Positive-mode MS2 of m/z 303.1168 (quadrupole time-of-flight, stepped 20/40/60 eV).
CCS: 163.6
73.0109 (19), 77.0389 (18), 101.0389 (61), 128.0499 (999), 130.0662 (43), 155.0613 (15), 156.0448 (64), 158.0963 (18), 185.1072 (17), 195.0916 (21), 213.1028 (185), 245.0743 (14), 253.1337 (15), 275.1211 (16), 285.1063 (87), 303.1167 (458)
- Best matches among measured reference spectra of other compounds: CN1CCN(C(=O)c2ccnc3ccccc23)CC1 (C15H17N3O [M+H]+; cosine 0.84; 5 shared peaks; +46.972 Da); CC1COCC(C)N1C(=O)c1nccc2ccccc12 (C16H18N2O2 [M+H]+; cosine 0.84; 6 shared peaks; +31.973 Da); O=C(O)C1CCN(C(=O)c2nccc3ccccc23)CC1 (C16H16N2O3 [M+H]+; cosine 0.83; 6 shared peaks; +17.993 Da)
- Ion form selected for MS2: [M+H]+
- Candidate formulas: C16H18N2O2S (+2.1 ppm), C13H16F6O (-3.3 ppm), C9H19FN2O8 (-10.0 ppm); 49 CHNOPSFCl formulas within 10 ppm
- Formula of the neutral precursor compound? C16H18N2O2S
- Precursor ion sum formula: C16H19N2O2S+
- Product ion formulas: 285.1063 C16H17N2OS+, 213.1028 C13H13N2O+, 156.0448 C10H6NO+, 130.0662 C9H8N+, 128.0499 C9H6N+
- Degree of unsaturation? 9
- Name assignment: 4-(isoquinoline-1-carbonyl)-2,6-dimethyl-1lambda4-thiomorpholin-1-one
- Structure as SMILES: CC1CN(C(=O)c2nccc3ccccc23)CC(C)S1=O
